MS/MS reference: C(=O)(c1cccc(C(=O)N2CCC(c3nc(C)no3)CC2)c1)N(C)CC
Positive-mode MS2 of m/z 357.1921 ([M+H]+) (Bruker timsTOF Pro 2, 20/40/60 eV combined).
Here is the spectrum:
# INTENSE (30-100%)
190.087 [C11H12NO2+]	357.193 [C19H25N4O3+]	298.120 [C16H16N3O3+]	133.029 [C8H5O2+]
# MODERATE (5-30%)
105.034 [C7H5O+]	162.092 [C10H12NO+]	147.068	103.018 [C7H3O+]
